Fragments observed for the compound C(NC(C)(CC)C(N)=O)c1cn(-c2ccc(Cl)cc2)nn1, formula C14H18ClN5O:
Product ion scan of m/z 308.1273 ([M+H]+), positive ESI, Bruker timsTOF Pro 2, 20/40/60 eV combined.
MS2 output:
# +++, 30-100%
101.039	128.050	129.057	164.027	263.106
# ++, 5-30%
72.081	75.023	102.047	108.081	111.000
